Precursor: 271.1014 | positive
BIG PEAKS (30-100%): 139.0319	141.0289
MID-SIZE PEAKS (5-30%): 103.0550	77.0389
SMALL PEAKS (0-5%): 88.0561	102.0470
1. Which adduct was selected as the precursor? [M+H]+
2. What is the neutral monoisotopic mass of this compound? 270.0935
3. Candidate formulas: C14H14N4S (+0.8 ppm), C13H16ClFN2O (+2.2 ppm), C13H18O4S (+5.7 ppm); 27 CHNOPSFCl formulas within 10 ppm
4. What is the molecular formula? C13H16ClFN2O
5. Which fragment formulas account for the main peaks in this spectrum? 103.0550 C5H8FO+; 77.0389 C6H5+
6. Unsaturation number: 6
7. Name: (2S,4R)-1-[(3-chloro-4-methylphenyl)methyl]-4-fluoropyrrolidine-2-carboxamide
8. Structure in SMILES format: Cc1ccc(CN2CC(F)CC2C(N)=O)cc1Cl
9. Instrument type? Bruker timsTOF Pro 2
10. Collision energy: 40 eV
11. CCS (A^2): 159.8
